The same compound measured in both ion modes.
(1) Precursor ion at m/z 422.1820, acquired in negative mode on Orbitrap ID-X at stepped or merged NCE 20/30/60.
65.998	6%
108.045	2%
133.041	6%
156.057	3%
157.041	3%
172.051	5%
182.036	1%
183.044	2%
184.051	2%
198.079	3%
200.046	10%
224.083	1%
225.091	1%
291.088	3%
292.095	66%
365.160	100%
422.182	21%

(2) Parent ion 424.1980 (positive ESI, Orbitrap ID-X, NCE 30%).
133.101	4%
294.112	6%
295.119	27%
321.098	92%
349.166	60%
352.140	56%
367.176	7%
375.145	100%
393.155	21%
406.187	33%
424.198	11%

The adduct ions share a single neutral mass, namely 423.1893 from 422.1820 as [M-H]-; 423.1907 from 424.1980 as [M+H]+.
What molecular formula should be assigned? C22H25N5O4
Which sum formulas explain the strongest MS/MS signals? from the [M-H]- precursor, 365.160 C20H21N4O3-; 133.041 C7H5N2O-
Best-matching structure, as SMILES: CNC(=O)Nc1cc(Oc2cncc(C)c2)c(-c2ccc(OCC(C)(C)O)nc2)cn1
